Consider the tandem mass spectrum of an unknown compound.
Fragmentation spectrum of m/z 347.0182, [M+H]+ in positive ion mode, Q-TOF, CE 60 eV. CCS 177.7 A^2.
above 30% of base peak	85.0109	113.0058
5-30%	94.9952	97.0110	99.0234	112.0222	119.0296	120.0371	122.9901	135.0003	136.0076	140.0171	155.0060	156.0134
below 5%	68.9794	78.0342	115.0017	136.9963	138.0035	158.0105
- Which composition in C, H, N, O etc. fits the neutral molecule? C14H13Cl2FN2OS
- Top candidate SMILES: CC(NCc1cc(C(N)=O)cs1)c1cc(F)c(Cl)cc1Cl
